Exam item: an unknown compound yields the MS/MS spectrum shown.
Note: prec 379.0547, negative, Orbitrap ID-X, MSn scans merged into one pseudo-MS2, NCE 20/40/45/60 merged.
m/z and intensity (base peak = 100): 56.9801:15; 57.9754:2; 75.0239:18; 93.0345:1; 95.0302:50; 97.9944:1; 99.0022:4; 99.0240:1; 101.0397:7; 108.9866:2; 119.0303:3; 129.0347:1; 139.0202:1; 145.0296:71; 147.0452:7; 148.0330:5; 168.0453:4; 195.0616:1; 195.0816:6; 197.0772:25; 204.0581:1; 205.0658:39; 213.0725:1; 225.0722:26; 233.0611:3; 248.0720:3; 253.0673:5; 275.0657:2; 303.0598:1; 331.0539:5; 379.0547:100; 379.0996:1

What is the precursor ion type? [M-H]-. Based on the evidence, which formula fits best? C20H13FN2O3S. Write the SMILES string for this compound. O=C1C(=O)N(c2nccs2)C(c2ccccc2F)C1=C(O)c1ccccc1.
